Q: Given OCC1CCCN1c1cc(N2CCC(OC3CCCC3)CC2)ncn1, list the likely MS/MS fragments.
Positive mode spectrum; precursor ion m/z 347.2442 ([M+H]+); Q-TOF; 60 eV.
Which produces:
(123.067,0.32)(C5H7N4+)  (161.085,0.30)(C8H9N4+)  (189.114,0.79)(C10H13N4+)  (195.124,0.61)(C9H15N4O+)  (207.124,1.00)(C10H15N4O+)  (233.140,0.71)(C12H17N4O+)  (261.171,0.94)(C14H21N4O+)  (301.202,0.29)(C17H25N4O+)
CCS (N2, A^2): 194.3
